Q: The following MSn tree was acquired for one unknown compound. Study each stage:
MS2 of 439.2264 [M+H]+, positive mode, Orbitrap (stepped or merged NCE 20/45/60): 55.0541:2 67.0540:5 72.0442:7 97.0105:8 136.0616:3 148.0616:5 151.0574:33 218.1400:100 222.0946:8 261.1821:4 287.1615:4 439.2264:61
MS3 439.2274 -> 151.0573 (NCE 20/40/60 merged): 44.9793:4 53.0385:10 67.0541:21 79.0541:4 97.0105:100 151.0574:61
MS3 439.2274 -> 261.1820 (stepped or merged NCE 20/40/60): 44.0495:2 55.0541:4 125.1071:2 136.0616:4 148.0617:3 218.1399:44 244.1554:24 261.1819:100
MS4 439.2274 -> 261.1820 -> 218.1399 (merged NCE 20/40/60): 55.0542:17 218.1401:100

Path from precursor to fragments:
C23H31N6OS+ -(C14H20N6O)-> C9H11S+
C23H31N6OS+ -(C10H10OS)-> C13H21N6+ -(C2H5N)-> C11H16N5+
formula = C23H30N6OS
smiles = O=C(NCCn1ncc2c(N3CCCCCC3)ncnc21)C1(c2cccs2)CCCC1
